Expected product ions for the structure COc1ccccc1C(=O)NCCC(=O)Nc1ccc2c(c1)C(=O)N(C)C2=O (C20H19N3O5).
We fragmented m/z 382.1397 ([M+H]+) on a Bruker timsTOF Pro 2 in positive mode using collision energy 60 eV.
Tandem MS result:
strong (>30%): 77.0386 [C6H5+] 135.0446 [C8H7O2+]
medium (5-30%): 79.0544 [C6H7+] 92.0257
weak (<5%): 105.0338 [C7H5O+] 120.0207
